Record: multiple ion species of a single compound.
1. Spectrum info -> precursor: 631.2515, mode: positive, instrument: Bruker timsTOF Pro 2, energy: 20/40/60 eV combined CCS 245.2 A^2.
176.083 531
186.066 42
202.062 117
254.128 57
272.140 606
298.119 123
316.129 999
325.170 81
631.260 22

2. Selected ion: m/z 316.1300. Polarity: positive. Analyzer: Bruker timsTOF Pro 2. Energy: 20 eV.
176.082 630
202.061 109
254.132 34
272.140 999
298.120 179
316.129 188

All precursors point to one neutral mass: 315.1221 from 631.2515 as [2M+H]+; 315.1227 from 316.1300 as [M+H]+.
Question: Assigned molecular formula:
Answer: C16H17N3O4
Question: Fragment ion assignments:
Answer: from the [2M+H]+ precursor, 316.129 C16H18N3O4+, 298.119 C16H16N3O3+, 272.140 C15H18N3O2+, 202.062 C10H8N3O2+, 176.083 C9H10N3O+
Question: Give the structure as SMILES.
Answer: CC1(C)CC1(C(=O)O)C(=O)Nc1cccc(-n2cc[nH]c2=O)c1
Question: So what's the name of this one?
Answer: 2,2-dimethyl-1-{[3-(2-oxo-2,3-dihydro-1H-imidazol-1-yl)phenyl]carbamoyl}cyclopropane-1-carboxylic acid
